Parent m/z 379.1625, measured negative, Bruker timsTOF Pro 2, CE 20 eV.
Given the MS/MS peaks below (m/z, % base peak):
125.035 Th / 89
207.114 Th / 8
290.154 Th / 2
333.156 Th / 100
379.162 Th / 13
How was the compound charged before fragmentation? [M+HCOO]-
Give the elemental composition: C16H22N4O4
Which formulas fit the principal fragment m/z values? 333.156 C16H21N4O4-, 207.114 C11H15N2O2-, 125.035 C5H5N2O2-
Detected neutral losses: CH2O2 (formic acid from the adduct) to 333.156
functional_groups: amide, urea, piperazine, furan
Molecular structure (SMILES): C(N)(=O)NC1(C(=O)N2CCN(C(=O)c3cc(C)oc3C)CC2)CC1
Proposed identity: {1-[4-(2,5-dimethylfuran-3-carbonyl)piperazine-1-carbonyl]cyclopropyl}urea
